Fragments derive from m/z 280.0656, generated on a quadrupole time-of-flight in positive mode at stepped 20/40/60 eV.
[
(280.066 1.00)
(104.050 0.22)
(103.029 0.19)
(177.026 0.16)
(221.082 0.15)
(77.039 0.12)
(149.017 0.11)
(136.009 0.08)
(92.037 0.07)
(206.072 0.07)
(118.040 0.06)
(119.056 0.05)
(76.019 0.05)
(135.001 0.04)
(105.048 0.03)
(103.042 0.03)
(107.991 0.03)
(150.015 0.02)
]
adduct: [M+H]+
formula: C14H9N5S
fragments: 136.009 C6H4N2S+; 135.001 C6H3N2S+; 103.029 C6H3N2+; 77.039 C6H5+; 76.019 C5H2N+
diagnostic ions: 77.039 = phenyl
groups: nitrile, benzene ring, pyridine
smiles: N#Cc1ccc(Sc2nnc(-c3ccccc3)[nH]2)nc1
